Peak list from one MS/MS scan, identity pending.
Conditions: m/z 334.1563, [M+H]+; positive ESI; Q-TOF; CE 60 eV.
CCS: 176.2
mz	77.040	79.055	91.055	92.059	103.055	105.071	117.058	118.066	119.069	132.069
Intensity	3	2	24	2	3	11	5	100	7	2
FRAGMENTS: 118.066 C8H8N+, 105.071 C8H9+, 91.055 C7H7+
FORMULA: C20H19N3O2
NAME: 1-[(2S)-2-{3-[(2-methylphenyl)methyl]-1,2,4-oxadiazol-5-yl}-2,3-dihydro-1H-indol-1-yl]ethan-1-one
SMILES: CC(=O)N1c2ccccc2CC1c1nc(Cc2ccccc2C)no1
